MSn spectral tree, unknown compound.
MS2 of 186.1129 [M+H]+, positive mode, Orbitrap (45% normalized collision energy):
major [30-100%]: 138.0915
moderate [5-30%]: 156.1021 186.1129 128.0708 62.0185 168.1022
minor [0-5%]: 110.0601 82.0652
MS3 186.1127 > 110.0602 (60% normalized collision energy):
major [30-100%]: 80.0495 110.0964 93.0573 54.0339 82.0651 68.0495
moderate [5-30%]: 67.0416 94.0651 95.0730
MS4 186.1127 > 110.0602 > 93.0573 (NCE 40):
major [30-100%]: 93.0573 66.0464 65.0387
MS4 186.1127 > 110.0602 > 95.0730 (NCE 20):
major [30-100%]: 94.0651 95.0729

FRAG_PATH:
C9H16NO3+ -(C3H8O2)-> C6H8NO+ -(HO)-> C6H7N+
1. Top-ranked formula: C9H15NO3
2. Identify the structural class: Quinuclidones
3. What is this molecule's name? prima-1
4. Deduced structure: O=C1C2CCN(CC2)C1(CO)CO
